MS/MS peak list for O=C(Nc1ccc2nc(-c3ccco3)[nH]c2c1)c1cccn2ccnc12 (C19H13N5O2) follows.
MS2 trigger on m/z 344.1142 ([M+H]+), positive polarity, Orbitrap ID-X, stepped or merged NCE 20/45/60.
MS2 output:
peak      m/e       Rel. Int. assignment
---------------------------------------
1         119.0605  122       C7H7N2+
2         135.0554  281
3         156.0445  146
4         163.0504  1000
5         198.0664  258       C11H8N3O+
6         226.0616  372       C12H8N3O2+
7         326.1041  360       C19H12N5O+
8         344.1141  687       C19H14N5O2+
